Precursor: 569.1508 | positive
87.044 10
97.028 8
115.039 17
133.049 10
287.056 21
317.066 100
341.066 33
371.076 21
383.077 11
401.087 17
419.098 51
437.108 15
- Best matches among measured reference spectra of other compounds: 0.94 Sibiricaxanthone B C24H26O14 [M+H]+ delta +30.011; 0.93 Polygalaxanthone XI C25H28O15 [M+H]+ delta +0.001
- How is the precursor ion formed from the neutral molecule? [M+H]+
- Candidate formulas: C14H30ClF4N6O9P (-0.2 ppm), C21H29N8O5PS2 (-0.8 ppm), C25H28O15 (+1.2 ppm), C34H26ClFO5 (-3.1 ppm), C24H23ClFN10O2P (+3.5 ppm); 393 CHNOPSFCl formulas within 5 ppm
- Molecular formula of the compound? C25H28O15
- Interpreted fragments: 419.098 C20H19O10+, 371.076 C19H15O8+, 341.066 C18H13O7+, 317.066 C16H13O7+, 287.056 C15H11O6+
- Chemotaxonomic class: Organoheterocyclic compounds > Benzopyrans > 1-benzopyrans
- NP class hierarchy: Shikimates and Phenylpropanoids / Xanthones
- Predicted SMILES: COc1cc2c(=O)c3c(O)c(C4OC(COC5OCC(O)(CO)C5O)C(O)C(O)C4O)c(O)cc3oc2cc1O
- Give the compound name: Polygalaxanthone III
- Instrument: Orbitrap ID-X
- Collision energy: 20% (normalized)
